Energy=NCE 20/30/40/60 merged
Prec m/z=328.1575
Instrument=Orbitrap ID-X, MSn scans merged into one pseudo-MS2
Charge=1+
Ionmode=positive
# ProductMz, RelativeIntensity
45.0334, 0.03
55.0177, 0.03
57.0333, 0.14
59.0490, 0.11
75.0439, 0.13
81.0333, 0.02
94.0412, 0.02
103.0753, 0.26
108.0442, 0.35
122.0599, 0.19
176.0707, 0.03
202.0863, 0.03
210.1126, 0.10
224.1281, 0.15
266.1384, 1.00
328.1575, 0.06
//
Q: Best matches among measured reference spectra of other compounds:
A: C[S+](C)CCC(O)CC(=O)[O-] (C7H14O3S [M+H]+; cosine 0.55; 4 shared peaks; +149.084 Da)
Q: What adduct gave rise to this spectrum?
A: [M]+
Q: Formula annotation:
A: C16H26NO4S+
Q: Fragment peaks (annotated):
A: 266.1384 C14H20NO4+; 224.1281 C12H18NO3+; 122.0599 C7H8NO+; 108.0442 C6H6NO+; 103.0753 C5H11O2+; 75.0439 C3H7O2+; 59.0490 C3H7O+; 57.0333 C3H5O+
Q: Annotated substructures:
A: amide, alcohol, benzene ring
Q: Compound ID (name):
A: Suplatast
Q: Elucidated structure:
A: c1cc(OCC(O)COCC)ccc1NC(=O)CC[S+](C)C
